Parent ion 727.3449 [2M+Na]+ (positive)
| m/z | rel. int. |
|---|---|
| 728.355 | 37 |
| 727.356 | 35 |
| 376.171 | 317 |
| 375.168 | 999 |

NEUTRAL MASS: 352.1787
FORMULA: C21H24N2O3
PRECURSOR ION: C42H48N4NaO6+
INSTRUMENT: Bruker timsTOF Pro 2
COLLISION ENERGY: 20 eV
CCS: 280.3
